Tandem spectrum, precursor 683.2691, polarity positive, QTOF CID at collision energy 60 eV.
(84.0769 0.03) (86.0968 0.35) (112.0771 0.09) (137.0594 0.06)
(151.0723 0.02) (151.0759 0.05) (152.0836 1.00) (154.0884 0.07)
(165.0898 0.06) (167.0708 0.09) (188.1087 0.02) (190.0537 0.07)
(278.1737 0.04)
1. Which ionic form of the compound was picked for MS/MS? [2M+H]+
2. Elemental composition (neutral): C16H23NO5S
3. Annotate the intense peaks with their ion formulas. 152.0836 C9H12O2+; 112.0771 C6H10NO+; 86.0968 C5H12N+
4. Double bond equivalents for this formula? 6
5. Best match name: N-cyclopropyl-2-(4,5-dimethoxy-2-methylbenzenesulfonyl)-N-ethylacetamide
6. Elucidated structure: CCN(C(=O)CS(=O)(=O)c1cc(OC)c(OC)cc1C)C1CC1
